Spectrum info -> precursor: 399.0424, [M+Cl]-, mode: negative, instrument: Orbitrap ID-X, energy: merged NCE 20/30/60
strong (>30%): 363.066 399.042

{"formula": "C18H18Cl2N2O2", "fragments": "363.066 C18H17Cl2N2O2-", "neutral_losses": "ClH (hydrogen chloride) to 363.066", "smiles": "O=C(NCCCCNC(=O)c1cccc(Cl)c1)c1cccc(Cl)c1"}
